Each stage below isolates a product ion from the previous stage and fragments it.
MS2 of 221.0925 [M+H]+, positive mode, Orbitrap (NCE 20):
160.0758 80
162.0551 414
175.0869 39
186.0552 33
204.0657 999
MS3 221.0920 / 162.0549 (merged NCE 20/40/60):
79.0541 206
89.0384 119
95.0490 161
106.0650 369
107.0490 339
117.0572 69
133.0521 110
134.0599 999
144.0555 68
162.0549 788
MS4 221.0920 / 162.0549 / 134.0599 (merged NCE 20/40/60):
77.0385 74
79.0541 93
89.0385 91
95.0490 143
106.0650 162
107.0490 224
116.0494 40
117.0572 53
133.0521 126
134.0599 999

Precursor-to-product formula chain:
C11H13N2O3+, minus C2H5NO gives C9H8NO2+, minus CO gives C8H8NO+
Formula	C11H12N2O3
Name	5-hydroxy-L-tryptophan
Smiles	NC(Cc1c[nH]c2ccc(O)cc12)C(=O)O
